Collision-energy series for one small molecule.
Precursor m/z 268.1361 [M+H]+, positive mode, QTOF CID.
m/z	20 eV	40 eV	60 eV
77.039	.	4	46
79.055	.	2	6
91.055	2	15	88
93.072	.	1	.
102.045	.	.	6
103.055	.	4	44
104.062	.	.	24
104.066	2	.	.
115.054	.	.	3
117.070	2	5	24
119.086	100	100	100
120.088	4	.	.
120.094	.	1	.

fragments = 119.086 C9H11+, 117.070 C9H9+, 104.062 C8H8+, 103.055 C8H7+, 91.055 C7H7+, 77.039 C6H5+
formula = C14H21NO2S
name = 2-[(2,5-dimethylphenyl)methanesulfinyl]-N-propylacetamide
smiles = CCCNC(=O)CS(=O)Cc1cc(C)ccc1C
